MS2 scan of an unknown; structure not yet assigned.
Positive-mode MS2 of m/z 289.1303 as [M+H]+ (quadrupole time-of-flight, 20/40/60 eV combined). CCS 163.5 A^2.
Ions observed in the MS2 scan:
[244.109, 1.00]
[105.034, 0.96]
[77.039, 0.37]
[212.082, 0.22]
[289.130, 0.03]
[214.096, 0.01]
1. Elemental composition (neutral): C14H16N4O3
2. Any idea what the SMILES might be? COC1CC(C(N)=O)N(c2noc(-c3ccccc3)n2)C1
